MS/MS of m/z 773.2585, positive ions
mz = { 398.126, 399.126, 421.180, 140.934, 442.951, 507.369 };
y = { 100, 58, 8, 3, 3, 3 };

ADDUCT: [2M+Na]+
NEUTRAL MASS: 375.1350
FORMULA: C19H22ClN3O3
INSTRUMENT: Bruker timsTOF Pro 2
COLLISION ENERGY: 60 eV
CCS: 277.9
